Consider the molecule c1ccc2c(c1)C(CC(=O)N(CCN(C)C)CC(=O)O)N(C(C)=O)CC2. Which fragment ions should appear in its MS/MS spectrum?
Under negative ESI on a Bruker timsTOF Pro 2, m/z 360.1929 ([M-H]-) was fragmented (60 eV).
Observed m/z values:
115.055	18
143.050	100
145.065	4
145.098	57
